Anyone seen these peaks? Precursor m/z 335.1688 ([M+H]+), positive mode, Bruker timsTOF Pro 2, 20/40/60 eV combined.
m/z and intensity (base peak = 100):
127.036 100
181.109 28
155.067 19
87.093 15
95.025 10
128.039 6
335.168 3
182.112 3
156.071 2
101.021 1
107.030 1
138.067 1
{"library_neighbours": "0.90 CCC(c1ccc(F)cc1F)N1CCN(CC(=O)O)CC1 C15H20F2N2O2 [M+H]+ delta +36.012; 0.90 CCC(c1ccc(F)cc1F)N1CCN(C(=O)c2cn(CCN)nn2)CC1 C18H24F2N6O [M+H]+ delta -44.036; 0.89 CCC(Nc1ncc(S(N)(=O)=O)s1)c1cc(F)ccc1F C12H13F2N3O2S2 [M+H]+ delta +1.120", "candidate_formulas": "C15H25F2N2O2P (-1.9 ppm), C16H25ClF2N2O (-2.5 ppm), C17H20F2N4O (+3.0 ppm), C11H22F4N4O3 (-3.8 ppm), C8H24ClFN8O3 (-8.6 ppm); 36 CHNOPSFCl formulas within 10 ppm", "formula": "C17H20F2N4O", "precursor_ion": "C17H21F2N4O+", "fragments": "181.109 C8H13N4O+; 155.067 C9H9F2+; 127.036 C7H5F2+", "smiles": "c1[nH]ncc1C(=O)N1CCN(C(CC)c2ccc(F)cc2F)CC1"}
